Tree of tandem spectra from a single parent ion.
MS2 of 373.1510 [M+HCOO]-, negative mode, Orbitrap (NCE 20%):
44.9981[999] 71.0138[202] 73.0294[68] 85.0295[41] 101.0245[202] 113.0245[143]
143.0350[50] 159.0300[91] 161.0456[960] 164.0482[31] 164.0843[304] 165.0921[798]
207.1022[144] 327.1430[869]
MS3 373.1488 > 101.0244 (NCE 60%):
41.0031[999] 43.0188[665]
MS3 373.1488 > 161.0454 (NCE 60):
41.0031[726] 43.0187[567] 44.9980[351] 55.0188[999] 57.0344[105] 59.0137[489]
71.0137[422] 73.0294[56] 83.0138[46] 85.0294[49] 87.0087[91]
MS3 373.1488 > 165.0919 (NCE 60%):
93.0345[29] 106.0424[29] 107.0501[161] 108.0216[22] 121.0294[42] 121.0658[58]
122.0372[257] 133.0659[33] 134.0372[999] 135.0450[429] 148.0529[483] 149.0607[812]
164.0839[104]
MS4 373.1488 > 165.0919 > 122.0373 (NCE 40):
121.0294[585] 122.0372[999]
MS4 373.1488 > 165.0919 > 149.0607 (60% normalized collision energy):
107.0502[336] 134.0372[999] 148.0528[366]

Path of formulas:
C17H25O9- -(C13H20O6)-> C4H5O3-
C17H25O9- -(C11H16O4)-> C6H9O5-
C17H25O9- -(C7H12O7)-> C10H13O2- -(C3H7)-> C7H6O2-
C17H25O9- -(C7H12O7)-> C10H13O2- -(CH4)-> C9H9O2-
Q: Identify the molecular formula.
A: C16H24O7
Q: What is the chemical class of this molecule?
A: Organic oxygen compounds > Organooxygen compounds > Carbohydrates and carbohydrate conjugates
Q: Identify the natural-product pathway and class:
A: Terpenoids > Monoterpenoids
Q: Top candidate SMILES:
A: Cc1cc(O)c(C(C)C)cc1OC1OC(CO)C(O)C(O)C1O
Q: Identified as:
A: Zataroside B
